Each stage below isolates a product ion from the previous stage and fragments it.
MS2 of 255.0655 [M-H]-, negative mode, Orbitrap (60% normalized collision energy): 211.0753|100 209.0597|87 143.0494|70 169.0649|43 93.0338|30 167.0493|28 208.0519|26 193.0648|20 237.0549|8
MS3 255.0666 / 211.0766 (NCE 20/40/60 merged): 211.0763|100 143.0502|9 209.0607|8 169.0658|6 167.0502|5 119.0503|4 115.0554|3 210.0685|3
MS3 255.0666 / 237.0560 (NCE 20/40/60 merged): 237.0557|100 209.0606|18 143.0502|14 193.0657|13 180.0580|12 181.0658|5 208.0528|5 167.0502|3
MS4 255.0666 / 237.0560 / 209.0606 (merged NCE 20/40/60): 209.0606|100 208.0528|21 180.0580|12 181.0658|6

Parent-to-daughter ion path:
C15H11O4-, minus CO2 gives C14H11O2-
C15H11O4-, minus H2O gives C15H9O3-, minus CO gives C14H9O2-
1. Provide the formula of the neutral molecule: C15H12O4
2. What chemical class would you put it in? 2-benzopyrans
3. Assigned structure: O=C1OC(c2ccc(O)cc2)Cc2cccc(O)c21
4. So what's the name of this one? Hydrangenol
